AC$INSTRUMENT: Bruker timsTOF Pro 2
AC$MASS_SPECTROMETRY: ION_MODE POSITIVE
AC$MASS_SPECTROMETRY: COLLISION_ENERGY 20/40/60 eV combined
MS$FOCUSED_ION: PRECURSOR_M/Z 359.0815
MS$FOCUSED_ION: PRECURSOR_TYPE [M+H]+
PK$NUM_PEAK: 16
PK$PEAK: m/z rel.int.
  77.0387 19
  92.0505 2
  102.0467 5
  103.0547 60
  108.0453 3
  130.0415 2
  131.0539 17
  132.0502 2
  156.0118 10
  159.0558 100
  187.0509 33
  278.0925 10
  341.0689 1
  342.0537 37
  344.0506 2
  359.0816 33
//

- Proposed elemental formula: C16H14N4O4S
- Structure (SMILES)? NS(=O)(=O)c1ccc(NC(=O)Cc2n[nH]c(=O)c3ccccc23)cc1
